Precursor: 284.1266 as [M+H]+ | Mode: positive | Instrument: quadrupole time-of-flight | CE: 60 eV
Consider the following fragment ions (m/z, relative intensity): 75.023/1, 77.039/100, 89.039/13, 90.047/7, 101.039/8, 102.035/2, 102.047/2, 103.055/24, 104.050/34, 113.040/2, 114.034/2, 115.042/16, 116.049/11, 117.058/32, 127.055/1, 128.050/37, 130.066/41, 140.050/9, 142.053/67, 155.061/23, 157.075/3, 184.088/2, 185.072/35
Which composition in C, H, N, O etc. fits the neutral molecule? C13H13N7O. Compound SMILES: n1nnc(CNC(=O)c2nn(-c3ccccc3)cc2C)[nH]1.
